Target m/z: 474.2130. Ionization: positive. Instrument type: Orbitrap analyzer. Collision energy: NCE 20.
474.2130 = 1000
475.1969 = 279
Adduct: [M+H]+
Formula: C26H27N5O4
Precursor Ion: C26H28N5O4+
